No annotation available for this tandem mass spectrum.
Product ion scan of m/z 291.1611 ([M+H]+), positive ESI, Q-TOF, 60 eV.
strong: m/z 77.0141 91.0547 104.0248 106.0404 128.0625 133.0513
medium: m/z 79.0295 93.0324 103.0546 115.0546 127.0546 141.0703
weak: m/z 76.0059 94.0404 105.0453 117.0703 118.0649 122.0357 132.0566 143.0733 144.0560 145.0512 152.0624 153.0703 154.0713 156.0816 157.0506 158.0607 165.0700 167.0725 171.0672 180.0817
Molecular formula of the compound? C18H18N4
Connectivity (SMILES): N#Cc1cncc(N2CC(c3ccccc3)C3(CCC3)C2)n1
